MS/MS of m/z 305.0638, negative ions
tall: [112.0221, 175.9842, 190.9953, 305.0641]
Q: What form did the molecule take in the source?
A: [M-H]-
Q: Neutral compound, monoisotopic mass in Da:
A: 306.0708
Q: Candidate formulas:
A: C11H18N2O4S2 (+0.9 ppm), C11H21ClF2OS2 (+6.6 ppm), C7H11F5N6S (+8.1 ppm), C22H10O2 (+9.8 ppm); 71 CHNOPSFCl formulas within 10 ppm
Q: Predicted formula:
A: C11H18N2O4S2
Q: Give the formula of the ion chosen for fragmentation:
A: C11H17N2O4S2-
Q: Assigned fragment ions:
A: 190.9953 C5H7N2O2S2-, 175.9842 C5H6NO2S2-, 112.0221 C5H6NS-
Q: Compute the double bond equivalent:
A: 4
Q: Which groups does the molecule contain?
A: carboxylic acid, sulfonamide, thiazole
Q: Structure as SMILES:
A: O=C(O)C(CC(C)C)NS(=O)(=O)c1cnc(CC)s1
Q: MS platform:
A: Bruker timsTOF Pro 2
Q: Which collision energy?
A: 20 eV
Q: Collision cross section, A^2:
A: 166.8
